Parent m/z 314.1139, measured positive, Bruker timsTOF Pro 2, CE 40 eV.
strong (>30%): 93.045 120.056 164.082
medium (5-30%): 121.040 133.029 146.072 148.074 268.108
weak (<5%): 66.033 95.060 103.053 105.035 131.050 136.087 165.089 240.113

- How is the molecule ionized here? [M+H]+
- Candidate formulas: C16H15N3O4 (+1.2 ppm), C14H17F2N3OS (+1.9 ppm), C14H20FN3S2 (-5.3 ppm), C7H14F3N9S (+6.8 ppm); 45 CHNOPSFCl formulas within 10 ppm
- Based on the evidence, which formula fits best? C16H15N3O4
- RDBE: 11
- Which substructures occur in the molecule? carboxylic acid; amide; benzene ring; pyrimidine
- Structure, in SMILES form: Cc1cc(C(=O)N2CCOc3ccccc3C2C(=O)O)ncn1
